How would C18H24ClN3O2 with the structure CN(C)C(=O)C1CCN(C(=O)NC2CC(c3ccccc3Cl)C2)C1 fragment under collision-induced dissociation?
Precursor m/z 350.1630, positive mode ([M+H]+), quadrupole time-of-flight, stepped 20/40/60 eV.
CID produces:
high (over 30%): 114.0922 [C6H12NO+]	143.1186 [C7H15N2O+]	169.0980 [C8H13N2O2+]	350.1634 [C18H25ClN3O2+]. mid (5 to 30%): 72.0458 [C3H6NO+]	98.0609 [C5H8NO+].
CCS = 188.6
